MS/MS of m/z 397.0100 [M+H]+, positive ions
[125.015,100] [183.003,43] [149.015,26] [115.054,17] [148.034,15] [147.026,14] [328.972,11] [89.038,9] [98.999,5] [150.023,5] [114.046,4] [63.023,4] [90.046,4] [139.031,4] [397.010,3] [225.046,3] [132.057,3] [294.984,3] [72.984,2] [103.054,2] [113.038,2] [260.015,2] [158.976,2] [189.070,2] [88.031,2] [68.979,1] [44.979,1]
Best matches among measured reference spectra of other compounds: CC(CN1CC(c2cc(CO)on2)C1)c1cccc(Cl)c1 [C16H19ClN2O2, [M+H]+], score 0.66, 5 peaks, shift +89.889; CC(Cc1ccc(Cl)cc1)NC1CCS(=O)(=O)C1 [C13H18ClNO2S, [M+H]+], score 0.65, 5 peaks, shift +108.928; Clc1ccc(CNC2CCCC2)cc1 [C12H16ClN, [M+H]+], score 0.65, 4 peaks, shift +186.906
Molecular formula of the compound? C18H15Cl3N2S
Which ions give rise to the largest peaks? 183.003 C9H8ClS+; 148.034 C9H8S+; 125.015 C7H6Cl+
Motif-indicating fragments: 125.015 = chlorobenzyl
Which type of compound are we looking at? Benzene and substituted derivatives / Halobenzenes
Structure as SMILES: Clc1ccc(CSC(Cn2ccnc2)c2ccc(Cl)cc2Cl)cc1
Instrument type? Orbitrap ID-X, MSn scans merged into one pseudo-MS2
Which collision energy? stepped or merged NCE 15/20/40/60
